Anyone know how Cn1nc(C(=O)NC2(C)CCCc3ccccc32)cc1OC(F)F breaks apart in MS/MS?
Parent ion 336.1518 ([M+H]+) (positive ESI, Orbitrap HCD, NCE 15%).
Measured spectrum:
# m/z	rel. int.
192.0576	999
145.1009	189
193.0416	175
175.0314	28
